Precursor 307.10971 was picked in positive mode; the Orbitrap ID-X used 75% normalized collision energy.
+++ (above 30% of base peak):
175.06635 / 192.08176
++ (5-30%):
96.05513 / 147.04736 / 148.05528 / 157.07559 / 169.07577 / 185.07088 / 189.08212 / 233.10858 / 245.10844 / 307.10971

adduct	[M+H]+
formula	C15H15FN2O4
fragments	245.10844 C14H14FN2O+; 233.10858 C13H14FN2O+; 189.08212 C11H10FN2+; 185.07088 C11H9N2O+; 175.06635 C10H8FN2+; 148.05528 C9H7FN+; 147.04736 C9H6FN+
smiles	Cn1cc(C(=O)O)c(=O)c2cc(F)c(N3CCOCC3)cc21
